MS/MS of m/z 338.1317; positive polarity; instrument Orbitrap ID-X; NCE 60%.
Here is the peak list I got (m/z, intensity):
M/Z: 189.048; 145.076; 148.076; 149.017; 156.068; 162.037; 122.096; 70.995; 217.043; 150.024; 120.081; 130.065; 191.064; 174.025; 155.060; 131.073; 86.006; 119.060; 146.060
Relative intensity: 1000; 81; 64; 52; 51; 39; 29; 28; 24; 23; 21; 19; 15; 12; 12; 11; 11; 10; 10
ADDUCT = [M+H]+
NEUTRAL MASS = 337.1249
PRECURSOR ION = C19H20N3OS+
FORMULA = C19H19N3OS
RDBE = 12
GROUPS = amide; aniline nitrogen; benzene ring; thiazole
SMILES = Cc1cccc(NC(=O)Cc2csc(Nc3ccccc3)n2)c1C
